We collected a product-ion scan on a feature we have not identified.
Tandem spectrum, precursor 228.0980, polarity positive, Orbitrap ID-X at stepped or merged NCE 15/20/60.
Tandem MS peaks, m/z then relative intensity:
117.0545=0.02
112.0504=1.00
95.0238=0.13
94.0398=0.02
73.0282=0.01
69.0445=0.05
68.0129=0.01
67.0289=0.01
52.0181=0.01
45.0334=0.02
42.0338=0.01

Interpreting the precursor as [M+H]+ gives M = 228.0980 - 1.0073, i.e. 227.0907 Da.
Candidates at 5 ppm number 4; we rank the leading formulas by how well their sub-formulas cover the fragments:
C9H13N3O4 +0.5 ppm, 100%
C7H15F2N3OS +1.5 ppm, 6%
C6H14FN3O5 -4.5 ppm, 5%
C9H19ClFNS -1.6 ppm, 1%
The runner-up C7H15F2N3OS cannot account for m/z 117.0545, which C9H13N3O4 explains as C5H9O3+.
Formula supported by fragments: C9H13N3O4, +0.5 ppm, RDBE 5.
With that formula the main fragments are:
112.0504 C4H6N3O+, loss of C5H8O3
95.0238 C4H3N2O+, loss of C5H11NO3
69.0445 C3H5N2+, loss of C6H9NO4
Portions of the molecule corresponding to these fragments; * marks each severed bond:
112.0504 *n1ccc(N)nc1=O
95.0238 *c1ccn(*)c(=O)n1
Any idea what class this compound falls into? Nucleosides, nucleotides, and analogues > Pyrimidine nucleosides > Pyrimidine 2-deoxyribonucleosides
Our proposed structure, Nc1ccn(C2CC(O)C(CO)O2)c(=O)n1, matches the formula C9H13N3O4.
